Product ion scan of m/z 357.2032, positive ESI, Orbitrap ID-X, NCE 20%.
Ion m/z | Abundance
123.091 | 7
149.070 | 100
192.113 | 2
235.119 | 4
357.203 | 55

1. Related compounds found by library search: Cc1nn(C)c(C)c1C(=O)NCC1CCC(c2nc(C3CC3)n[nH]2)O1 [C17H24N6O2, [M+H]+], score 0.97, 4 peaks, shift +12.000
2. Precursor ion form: [M+H]+
3. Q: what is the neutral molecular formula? C18H24N6O2
4. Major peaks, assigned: 235.119 C11H15N4O2+, 149.070 C8H9N2O+, 123.091 C7H11N2+
5. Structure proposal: CN(C)c1ncccc1C(=O)NCC1CCC(c2nc(C3CC3)n[nH]2)O1
6. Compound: N-{[(2R,5S)-5-(3-cyclopropyl-1H-1,2,4-triazol-5-yl)oxolan-2-yl]methyl}-2-(dimethylamino)pyridine-3-carboxamide
